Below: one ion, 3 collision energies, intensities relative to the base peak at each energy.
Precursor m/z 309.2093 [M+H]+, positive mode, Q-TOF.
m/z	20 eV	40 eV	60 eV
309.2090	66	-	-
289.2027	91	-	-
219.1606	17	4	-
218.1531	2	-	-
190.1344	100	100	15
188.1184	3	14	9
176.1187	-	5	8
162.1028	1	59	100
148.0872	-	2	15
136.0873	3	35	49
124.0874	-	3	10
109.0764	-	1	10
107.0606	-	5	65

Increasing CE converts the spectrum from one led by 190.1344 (C11H16N3+) to one led by 162.1028 (C9H12N3+).
Which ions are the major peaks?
289.2027 C16H25N4O+; 219.1606 C12H19N4+; 190.1344 C11H16N3+; 188.1184 C11H14N3+; 162.1028 C9H12N3+; 148.0872 C8H10N3+; 136.0873 C7H10N3+; 124.0874 C6H10N3+
Empirical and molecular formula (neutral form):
C16H25FN4O
Structure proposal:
Cc1cc(C)nc(N2CCCC(N(C)C(=O)C(C)(C)F)C2)n1
